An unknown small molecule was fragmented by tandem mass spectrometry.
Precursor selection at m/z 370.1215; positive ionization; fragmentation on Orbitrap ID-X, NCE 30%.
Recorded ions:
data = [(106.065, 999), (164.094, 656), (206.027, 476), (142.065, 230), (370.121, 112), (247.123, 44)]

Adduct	[M+H]+
Formula	C19H19N3O3S
Smiles	CNC(=O)Cc1ccc(NS(=O)(=O)c2c(C)ccc3cccnc23)cc1
